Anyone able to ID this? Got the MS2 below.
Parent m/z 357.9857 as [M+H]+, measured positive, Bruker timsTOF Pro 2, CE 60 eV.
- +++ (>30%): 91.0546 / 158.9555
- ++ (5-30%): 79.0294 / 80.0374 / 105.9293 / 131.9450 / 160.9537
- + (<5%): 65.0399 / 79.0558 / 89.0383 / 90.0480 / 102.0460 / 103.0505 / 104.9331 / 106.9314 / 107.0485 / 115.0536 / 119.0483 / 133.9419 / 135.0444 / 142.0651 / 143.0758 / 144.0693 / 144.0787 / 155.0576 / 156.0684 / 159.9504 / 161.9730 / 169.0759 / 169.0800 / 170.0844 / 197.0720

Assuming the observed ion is [M+H]+, M is 357.9857 - 1.0073 = 356.9784 Da.
The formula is C12H12BrN3O3S (+0.4 ppm, RDBE 8).
Here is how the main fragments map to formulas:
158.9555 C4H4BrN2+, loss of C8H9NO3S
119.0483 C8H7O+, loss of C4H6BrN3O2S
91.0546 C7H7+, loss of C5H6BrN3O3S; benzyl/tropylium
80.0374 C4H4N2+, loss of C8H9BrNO3S
79.0294 C4H3N2+, loss of C8H10BrNO3S
Q: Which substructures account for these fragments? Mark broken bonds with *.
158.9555 *Cc1[nH]ncc1Br
119.0483 *c1cccc2c1OCC2
80.0374 *Cc1[nH]ncc1*
79.0294 *Cc1[nH]ncc1*
Solution: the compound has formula C12H12BrN3O3S and SMILES O=S(=O)(NCc1[nH]ncc1Br)c1cccc2c1OCC2.
